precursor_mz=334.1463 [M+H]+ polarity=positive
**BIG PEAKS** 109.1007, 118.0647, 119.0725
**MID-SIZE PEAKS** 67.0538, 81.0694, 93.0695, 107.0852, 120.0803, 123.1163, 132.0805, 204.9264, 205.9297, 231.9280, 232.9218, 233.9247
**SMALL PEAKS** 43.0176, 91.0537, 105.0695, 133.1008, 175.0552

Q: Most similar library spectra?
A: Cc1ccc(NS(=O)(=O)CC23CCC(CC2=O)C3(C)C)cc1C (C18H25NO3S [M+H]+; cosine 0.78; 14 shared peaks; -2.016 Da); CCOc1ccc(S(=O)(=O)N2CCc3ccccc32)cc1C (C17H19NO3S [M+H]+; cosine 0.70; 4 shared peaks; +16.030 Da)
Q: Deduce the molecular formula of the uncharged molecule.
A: C18H23NO3S
Q: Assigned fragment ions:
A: 119.0725 C8H9N+, 118.0647 C8H8N+, 109.1007 C8H13+
Q: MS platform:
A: Orbitrap ID-X
Q: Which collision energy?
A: 60% (normalized)
